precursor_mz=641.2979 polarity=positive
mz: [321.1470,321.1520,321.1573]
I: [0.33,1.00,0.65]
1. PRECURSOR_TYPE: [2M+H]+
2. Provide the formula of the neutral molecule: C16H18F2N4O
3. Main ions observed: 321.1520 C16H19F2N4O+
4. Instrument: Bruker timsTOF Pro 2
5. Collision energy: 20 eV
6. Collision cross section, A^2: 251.9
